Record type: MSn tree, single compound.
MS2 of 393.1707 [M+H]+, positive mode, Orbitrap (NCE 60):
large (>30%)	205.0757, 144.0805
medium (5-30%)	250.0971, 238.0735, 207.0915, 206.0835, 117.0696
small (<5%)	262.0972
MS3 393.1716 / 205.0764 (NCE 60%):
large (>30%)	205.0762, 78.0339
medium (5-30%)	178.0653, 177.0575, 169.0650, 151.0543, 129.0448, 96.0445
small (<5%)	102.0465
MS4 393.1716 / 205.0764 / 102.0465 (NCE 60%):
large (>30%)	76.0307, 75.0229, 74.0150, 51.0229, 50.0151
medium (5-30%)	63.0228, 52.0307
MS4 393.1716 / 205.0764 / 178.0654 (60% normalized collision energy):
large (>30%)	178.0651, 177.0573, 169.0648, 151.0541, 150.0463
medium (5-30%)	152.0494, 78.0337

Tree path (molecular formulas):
C25H21N4O+, minus C11H12N2O gives C14H9N2+, minus CHN gives C13H8N+
Predicted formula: C25H20N4O
Name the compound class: Organoheterocyclic compounds > Quinolines and derivatives > Quinoline carboxamides
Q: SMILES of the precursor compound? O=C(NCCc1c[nH]c2ccccc12)c1cc(-c2ccccn2)nc2ccccc12
